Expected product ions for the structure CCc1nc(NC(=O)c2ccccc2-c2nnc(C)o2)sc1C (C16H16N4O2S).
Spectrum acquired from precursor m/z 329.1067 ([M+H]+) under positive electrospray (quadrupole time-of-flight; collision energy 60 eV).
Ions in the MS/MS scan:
77.039 9 C6H5+
89.039 2 C7H5+
90.035 100 C6H4N+
102.035 17 C7H4N+
105.034 53 C7H5O+
116.051 2
130.031 39
131.061 3 C8H7N2+
133.030 4
146.025 13
160.040 8
187.051 9 C10H7N2O2+
CCS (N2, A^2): 174.5
